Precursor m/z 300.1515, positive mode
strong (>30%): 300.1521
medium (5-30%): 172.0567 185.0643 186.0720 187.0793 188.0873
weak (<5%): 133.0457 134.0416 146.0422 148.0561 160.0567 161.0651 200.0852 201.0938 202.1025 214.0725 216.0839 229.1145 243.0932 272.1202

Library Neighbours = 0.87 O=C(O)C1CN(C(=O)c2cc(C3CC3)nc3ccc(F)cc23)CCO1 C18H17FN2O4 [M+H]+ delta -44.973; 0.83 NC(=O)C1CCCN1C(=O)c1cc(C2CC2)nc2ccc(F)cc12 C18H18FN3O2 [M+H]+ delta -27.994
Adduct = [M+H]+
Neutral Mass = 299.1434
Formula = C17H18FN3O
Smiles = NC1CCN(C(=O)c2cc(C3CC3)nc3ccc(F)cc23)C1
Instrument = Bruker timsTOF Pro 2
Collision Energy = stepped 20/40/60 eV
Ccs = 172.7
